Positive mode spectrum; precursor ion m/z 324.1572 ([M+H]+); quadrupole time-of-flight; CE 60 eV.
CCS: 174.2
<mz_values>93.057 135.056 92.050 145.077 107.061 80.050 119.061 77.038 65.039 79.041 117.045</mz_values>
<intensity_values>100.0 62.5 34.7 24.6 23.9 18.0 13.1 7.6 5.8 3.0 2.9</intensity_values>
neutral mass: 323.1495
diagnostic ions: 77.038 = phenyl
formula: C16H17N7O
groups: urea; benzene ring; pyridine
smiles: CC(NC(=O)NCc1ccncc1)c1nnnn1-c1ccccc1
name: 3-[1-(1-phenyl-1H-1,2,3,4-tetrazol-5-yl)ethyl]-1-[(pyridin-4-yl)methyl]urea
